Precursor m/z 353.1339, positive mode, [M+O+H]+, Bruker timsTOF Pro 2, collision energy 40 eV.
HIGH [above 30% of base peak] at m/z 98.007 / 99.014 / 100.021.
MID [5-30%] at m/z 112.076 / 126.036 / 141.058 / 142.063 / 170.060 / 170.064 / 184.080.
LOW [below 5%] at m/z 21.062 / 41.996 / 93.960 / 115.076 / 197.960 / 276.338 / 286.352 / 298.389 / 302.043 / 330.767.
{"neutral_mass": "336.1330", "fragments": "126.036 C6H8NS+; 112.076 C6H10NO+; 100.021 C4H6NS+; 99.014 C4H5NS+; 98.007 C4H4NS+", "formula": "C17H24N2OS2", "rdbe": "7", "smiles": "c1(CN2CC(CO)C(c3ccsc3)C2)cnc(CC(C)C)s1"}
